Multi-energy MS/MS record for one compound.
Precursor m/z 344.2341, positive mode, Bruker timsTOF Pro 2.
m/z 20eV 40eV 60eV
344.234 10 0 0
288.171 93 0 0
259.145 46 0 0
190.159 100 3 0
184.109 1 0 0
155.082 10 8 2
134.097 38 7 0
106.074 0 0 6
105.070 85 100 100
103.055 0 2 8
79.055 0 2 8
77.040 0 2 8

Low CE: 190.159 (C13H20N+) most intense. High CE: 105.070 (C8H9+) most intense.
adduct	[M+H]+
fragments	288.171 C16H22N3O2+, 190.159 C13H20N+, 155.082 C7H11N2O2+, 134.097 C9H12N+, 105.070 C8H9+
formula	C20H29N3O2
smiles	C(c1nnc(C2CCCOC2)o1)N(Cc1ccc(C)cc1)C(C)(C)C
name	tert-butyl[(4-methylphenyl)methyl]{[5-(oxan-3-yl)-1,3,4-oxadiazol-2-yl]methyl}amine
